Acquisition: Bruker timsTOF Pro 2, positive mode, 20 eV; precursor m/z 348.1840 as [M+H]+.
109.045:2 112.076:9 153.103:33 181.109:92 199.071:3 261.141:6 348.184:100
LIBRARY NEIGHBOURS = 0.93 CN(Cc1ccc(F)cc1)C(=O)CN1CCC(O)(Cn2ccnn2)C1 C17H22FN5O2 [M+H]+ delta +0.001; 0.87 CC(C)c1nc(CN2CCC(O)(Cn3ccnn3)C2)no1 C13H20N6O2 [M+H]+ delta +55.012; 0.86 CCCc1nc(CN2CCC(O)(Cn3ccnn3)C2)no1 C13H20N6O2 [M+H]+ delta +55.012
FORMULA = C17H22FN5O2
GROUPS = amide, alcohol, tertiary amine, benzene ring, pyrrolidine, aryl fluoride
SMILES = CN(Cc1ccccc1F)C(=O)CN1CCC(O)(Cn2ccnn2)C1
